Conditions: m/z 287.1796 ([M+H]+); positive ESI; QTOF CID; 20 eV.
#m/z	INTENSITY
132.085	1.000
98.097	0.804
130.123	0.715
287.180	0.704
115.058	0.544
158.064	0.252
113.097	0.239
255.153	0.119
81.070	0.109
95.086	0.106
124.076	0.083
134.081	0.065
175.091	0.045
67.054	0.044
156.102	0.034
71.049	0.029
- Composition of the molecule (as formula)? C14H26N2O2S
- Which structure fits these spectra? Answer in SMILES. COCCC1(CNC(=O)NC2CCCC2SC)CC1
